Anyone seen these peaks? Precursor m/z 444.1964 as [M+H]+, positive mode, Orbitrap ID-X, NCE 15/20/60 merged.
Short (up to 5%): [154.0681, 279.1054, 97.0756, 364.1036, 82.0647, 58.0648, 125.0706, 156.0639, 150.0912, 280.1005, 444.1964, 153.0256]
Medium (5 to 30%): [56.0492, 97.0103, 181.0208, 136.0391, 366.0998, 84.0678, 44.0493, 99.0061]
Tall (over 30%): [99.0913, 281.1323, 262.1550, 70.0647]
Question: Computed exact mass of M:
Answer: 443.1881
Question: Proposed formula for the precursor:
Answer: C21H24F2N7O2+
Question: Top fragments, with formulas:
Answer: 281.1323 C12H15F2N6+; 262.1550 C14H20N3O2+; 99.0913 C5H11N2+
Question: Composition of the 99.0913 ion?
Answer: C5H11N2+
Question: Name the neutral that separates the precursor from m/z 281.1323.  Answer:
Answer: C9H9NO2
Question: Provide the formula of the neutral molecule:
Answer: C21H23F2N7O2
Question: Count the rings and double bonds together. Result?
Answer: 13
Question: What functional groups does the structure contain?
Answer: tertiary amine; urea; benzene ring; piperazine; aryl fluoride
Question: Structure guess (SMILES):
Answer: CCOc1ccccc1NC(=O)N1CCN(Cc2nnnn2-c2ccc(F)c(F)c2)CC1
